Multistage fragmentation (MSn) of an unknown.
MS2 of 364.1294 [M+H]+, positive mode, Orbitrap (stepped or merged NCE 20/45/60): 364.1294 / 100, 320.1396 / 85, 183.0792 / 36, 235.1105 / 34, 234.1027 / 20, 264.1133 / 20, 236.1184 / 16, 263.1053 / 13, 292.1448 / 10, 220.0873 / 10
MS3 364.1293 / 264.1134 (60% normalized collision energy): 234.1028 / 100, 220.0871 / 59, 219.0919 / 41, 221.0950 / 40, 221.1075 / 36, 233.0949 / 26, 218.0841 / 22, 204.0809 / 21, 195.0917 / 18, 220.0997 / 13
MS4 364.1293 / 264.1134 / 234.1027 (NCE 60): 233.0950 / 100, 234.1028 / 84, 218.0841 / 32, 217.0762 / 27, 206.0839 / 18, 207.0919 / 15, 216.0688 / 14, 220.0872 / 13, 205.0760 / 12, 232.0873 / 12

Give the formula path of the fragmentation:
C20H18N3O4+, minus C4H4O3 gives C16H14N3O+, minus CH2O gives C15H12N3+
Proposed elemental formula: C20H17N3O4. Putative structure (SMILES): CCC1(O)C(=O)OCc2c1cc1n(c2=O)Cc2cc3c(N)cccc3nc2-1. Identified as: 9-Aminocamptothecin.
